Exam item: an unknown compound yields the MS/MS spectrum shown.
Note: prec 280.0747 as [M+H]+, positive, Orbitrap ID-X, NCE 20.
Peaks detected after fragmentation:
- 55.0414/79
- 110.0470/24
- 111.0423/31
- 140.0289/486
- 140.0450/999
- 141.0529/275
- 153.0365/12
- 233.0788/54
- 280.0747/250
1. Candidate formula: C12H13N3O3S
2. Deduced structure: CSc1ccc(OCc2ncc([N+](=O)[O-])n2C)cc1
3. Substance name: Fexinidazole
